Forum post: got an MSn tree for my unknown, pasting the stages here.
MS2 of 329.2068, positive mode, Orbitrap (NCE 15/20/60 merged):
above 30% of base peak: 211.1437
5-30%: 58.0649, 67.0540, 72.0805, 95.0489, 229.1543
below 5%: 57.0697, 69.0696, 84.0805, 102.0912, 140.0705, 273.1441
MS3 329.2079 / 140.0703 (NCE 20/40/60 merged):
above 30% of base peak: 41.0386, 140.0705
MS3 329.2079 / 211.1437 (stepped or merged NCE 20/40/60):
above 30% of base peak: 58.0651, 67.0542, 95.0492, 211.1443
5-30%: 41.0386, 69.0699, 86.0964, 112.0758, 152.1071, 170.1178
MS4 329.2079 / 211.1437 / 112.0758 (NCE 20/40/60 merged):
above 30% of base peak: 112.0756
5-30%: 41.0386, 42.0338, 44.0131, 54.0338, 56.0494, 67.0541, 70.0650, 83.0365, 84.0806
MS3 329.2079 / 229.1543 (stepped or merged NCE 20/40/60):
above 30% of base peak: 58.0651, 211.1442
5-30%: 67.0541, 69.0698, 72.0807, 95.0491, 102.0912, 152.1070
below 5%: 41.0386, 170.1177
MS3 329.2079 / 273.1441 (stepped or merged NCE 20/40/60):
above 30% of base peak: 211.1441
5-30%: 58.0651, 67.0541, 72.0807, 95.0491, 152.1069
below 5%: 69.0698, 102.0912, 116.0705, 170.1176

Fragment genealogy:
C16H29N2O5+, minus C9H19NO3 gives C7H10NO2+
C16H29N2O5+, minus C5H10O3 gives C11H19N2O2+, minus C5H9NO gives C6H10NO+
C16H29N2O5+, minus C5H8O2 gives C11H21N2O3+
C16H29N2O5+, minus C4H8 gives C12H21N2O5+
Which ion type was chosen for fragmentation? [M+H]+
Assigned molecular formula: C16H28N2O5
SMILES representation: CCCC(NC(=O)OC(C)(C)C)C(OC(C)=O)C(=O)NC1CC1
